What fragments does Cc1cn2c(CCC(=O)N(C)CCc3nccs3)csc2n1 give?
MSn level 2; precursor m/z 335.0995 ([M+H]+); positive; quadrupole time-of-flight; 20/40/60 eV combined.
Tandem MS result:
Major, > 30 % at m/z 335.1001	193.0433	112.0223.
Moderate, 5–30 % at m/z 224.0856	165.0485	151.0332	107.0613	100.0222.
Minor, ≤ 5 % at m/z 133.0763	114.0191.
Ion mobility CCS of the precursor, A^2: 169.8
